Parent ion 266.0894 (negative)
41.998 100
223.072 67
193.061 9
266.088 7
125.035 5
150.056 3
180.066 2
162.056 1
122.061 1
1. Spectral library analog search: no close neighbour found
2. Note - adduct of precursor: [M-H]-
3. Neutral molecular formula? C10H13N5O4
4. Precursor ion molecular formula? C10H12N5O4-
5. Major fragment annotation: 223.072 C10H11N2O4-; 193.061 C9H9N2O3-; 125.035 C5H5N2O2-; 41.998 CNO-
6. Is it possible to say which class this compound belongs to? Pyrimidine 2,3-dideoxyribonucleosides
7. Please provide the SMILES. Cc1cn(C2CC(N=[N+]=[N-])C(CO)O2)c(=O)[nH]c1=O
8. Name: zidovudine [azt]
9. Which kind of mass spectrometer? Orbitrap ID-X
10. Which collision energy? NCE 20
